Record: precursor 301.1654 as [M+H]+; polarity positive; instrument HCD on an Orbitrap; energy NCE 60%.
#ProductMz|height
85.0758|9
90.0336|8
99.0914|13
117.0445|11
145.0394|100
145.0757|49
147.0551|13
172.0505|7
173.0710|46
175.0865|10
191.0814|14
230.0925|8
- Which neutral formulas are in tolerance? C12H25FO7 (-1.0 ppm), C11H21ClN8 (+1.2 ppm), C16H20N4O2 (-1.7 ppm), C13H26F2O3S (+3.5 ppm), C11H23F3N4S (-4.8 ppm); 14 CHNOPSFCl formulas within 5 ppm
- What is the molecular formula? C16H20N4O2
- Peak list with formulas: 173.0710 C10H9N2O+; 145.0757 C9H9N2+; 145.0394 C8H5N2O+
- Structural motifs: amide, tertiary amine, benzene ring, piperazine
- Propose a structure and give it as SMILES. CCn1c(=O)c(C(=O)N2CCN(C)CC2)nc2ccccc21
- Name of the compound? 1-ETHYL-3-(4-METHYLPIPERAZINE-1-CARBONYL)-1,2-DIHYDROQUINOXALIN-2-ONE
